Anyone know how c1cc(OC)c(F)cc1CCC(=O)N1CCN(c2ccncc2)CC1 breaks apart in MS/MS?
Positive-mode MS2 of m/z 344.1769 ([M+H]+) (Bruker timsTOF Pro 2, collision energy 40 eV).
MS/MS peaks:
# m/z	интенсивность	отнесение
139.0561	999	C8H8FO+
344.1778	986	C19H23FN3O2+
164.1191	849
121.0770	626
250.1251	372	C14H17FNO2+
107.0615	304
162.1032	264
120.0692	185
93.0583	93
95.0615	62
133.0772	42
119.0615	41
249.1408	27	C14H18FN2O+
329.1531	23	C18H20FN3O2+
CCS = 171.0
